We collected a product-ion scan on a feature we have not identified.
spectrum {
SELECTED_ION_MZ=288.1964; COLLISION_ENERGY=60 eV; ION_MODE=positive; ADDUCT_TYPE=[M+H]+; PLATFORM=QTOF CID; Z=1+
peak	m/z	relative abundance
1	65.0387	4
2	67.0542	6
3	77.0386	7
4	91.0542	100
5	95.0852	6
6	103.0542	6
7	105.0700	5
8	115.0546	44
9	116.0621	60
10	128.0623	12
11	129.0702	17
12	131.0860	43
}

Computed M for [M+H]+: 288.1964 - 1.0073 = 287.1891
8 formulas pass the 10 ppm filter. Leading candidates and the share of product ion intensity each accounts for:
C11H25N7S -0.3 ppm, 41%
C18H25NO2 +2.1 ppm, 100%
C8H23F2N7O2 +3.5 ppm, 6%
C11H22FN7O +7.4 ppm, 64%
Consensus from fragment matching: C18H25NO2 (+2.1 ppm error, RDBE 7).
The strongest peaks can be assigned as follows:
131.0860 C10H11+, loss of C8H15NO2
129.0702 C10H9+, loss of C8H17NO2
128.0623 C10H8+, loss of C8H18NO2
116.0621 C9H8+, loss of C9H18NO2
115.0546 C9H7+, loss of C9H19NO2
103.0542 C8H7+, loss of C10H19NO2
91.0542 C7H7+, loss of C11H19NO2; benzyl/tropylium
77.0386 C6H5+, loss of C12H21NO2; phenyl
67.0542 C5H7+, loss of C13H19NO2
Substructure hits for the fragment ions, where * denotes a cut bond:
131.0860 *Cc1cccc(C2CC2)c1
129.0702 *Cc1cccc(C2CC2)c1
116.0621 *c1cccc(C2CC2)c1
115.0546 *c1cccc(C2CC2)c1
Record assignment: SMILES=CC1CC(CO)CCN1C(=O)Cc1cccc(C2CC2)c1; formula=C18H25NO2
